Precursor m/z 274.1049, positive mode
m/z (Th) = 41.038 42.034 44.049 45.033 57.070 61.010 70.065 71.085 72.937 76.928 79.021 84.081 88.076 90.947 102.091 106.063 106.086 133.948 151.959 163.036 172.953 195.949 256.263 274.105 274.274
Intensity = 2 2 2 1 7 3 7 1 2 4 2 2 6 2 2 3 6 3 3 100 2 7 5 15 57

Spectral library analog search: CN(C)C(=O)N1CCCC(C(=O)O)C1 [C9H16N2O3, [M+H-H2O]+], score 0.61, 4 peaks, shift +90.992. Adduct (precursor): [M+Na]+. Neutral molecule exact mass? 251.1158. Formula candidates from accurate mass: C13H17NO4 (-0.3 ppm), C11H19F2NOS (+0.5 ppm), C7H18N5O3P (+3.8 ppm), C10H18FNO5 (-4.9 ppm); 5 CHNOPSFCl formulas within 5 ppm. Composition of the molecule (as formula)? C13H17NO4. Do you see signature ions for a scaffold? 84.081 = tetrahydropyridinium (piperidine type), 57.070 = butyl cation. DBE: 6. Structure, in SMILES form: Cc1cc(C)c(C(=O)N2CCCCC2C(=O)O)o1. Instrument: Orbitrap ID-X. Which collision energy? stepped or merged NCE 20/30/60.
